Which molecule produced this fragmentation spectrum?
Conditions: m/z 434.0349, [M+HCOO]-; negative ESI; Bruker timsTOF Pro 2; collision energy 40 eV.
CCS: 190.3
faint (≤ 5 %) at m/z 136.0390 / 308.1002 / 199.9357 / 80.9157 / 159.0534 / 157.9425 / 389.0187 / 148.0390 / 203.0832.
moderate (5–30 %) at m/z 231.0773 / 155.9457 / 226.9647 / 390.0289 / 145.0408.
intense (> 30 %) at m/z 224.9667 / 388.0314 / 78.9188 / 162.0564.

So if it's [M+HCOO]-, the molecule itself is 434.0349 - 44.9982 = 389.0367 Da.
Allowing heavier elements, C17H16BrN3O3 fits at -2.1 ppm (RDBE 11).
Subformula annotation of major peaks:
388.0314 C17H15BrN3O3-, loss of formic acid from the adduct (CH2O2)
231.0773 C12H11N2O3-, loss of C6H6BrNO2
224.9667 C8H6BrN2O-, loss of C10H11NO4
162.0564 C9H8NO2-, loss of C9H9BrN2O3
78.9188 Br-, loss of C18H17N3O5; bromide
For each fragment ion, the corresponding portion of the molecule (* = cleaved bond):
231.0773 *C(=O)N1CCN(C(=O)c2cccc(O)c2)CC1
These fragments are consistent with 3-[4-(5-bromopyridine-3-carbonyl)piperazine-1-carbonyl]phenol, C17H16BrN3O3 (O=C(c1cccc(O)c1)N1CCN(C(=O)c2cncc(Br)c2)CC1).
